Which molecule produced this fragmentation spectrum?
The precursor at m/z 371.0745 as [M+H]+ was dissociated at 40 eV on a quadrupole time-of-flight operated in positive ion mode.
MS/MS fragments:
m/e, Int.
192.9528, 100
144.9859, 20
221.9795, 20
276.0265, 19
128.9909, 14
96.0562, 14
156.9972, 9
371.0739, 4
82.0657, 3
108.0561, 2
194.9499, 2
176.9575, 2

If [M+H]+ is correct, the neutral compound is 371.0745 - 1.0073 = 370.0672 Da.
Taking C15H16ClFN4O2S from the 169 candidates at 10 ppm (+1.5 ppm error, RDBE 9).
What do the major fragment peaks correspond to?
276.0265 C11H12ClFNO2S+, loss of C4H5N3
221.9795 C7H6ClFNO2S+, loss of C8H11N3
192.9528 C6H3ClFO2S+, loss of C9H14N4
128.9909 C6H3ClF+, loss of C9H14N4O2S
Substructures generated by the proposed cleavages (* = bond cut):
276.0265 *C1CCN(S(=O)(=O)c2ccc(F)cc2Cl)CC1
192.9528 *S(=O)(=O)c1ccc(F)cc1Cl
128.9909 *c1ccc(F)cc1Cl
So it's O=S(=O)(c1ccc(F)cc1Cl)N1CCC(Nc2cccnn2)CC1, which fits C15H16ClFN4O2S.
